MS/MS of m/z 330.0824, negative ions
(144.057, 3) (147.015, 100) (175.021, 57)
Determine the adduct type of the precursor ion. [M-H]-
Possible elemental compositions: C18H13N5S (+1.5 ppm), C10H23ClN3O3PS (+3.2 ppm), C10H20ClFN3O4P (+9.9 ppm); 65 CHNOPSFCl formulas within 10 ppm
Assigned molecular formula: C18H13N5S
Which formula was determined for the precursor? C18H12N5S-
Peak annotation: 175.021 C8H5N3S-, 144.057 C8H6N3-
Total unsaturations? 15
Deduced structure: c1ccc2c(C#N)c(CSc3nnc(-c4ccccc4)[nH]3)cn2c1
Instrument: Bruker timsTOF Pro 2
Collision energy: 40 eV
CCS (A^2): 179.8
